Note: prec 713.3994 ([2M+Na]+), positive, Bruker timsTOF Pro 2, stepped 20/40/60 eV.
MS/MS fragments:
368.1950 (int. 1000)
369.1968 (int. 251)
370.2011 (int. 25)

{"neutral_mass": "345.2052", "formula": "C19H27N3O3"}
